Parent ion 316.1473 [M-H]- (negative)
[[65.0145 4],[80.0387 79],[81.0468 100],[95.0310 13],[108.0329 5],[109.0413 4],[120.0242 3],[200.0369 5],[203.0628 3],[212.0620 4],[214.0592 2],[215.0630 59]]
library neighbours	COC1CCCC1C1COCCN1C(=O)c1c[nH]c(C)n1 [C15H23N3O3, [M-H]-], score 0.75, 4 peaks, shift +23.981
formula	C17H20FN3O2
fragments	215.0630 C12H8FN2O-; 212.0620 C12H7FN3-; 108.0329 C5H4N2O-; 95.0310 C6H4F-; 65.0145 C3HN2-
smiles	Cc1nc(C(=O)N(Cc2ccc(F)cc2)C2CCOCC2)c[nH]1
name	N-[(4-fluorophenyl)methyl]-2-methyl-N-(oxan-4-yl)-1H-imidazole-4-carboxamide
instrument	Bruker timsTOF Pro 2
collision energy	60 eV
ccs	178.1
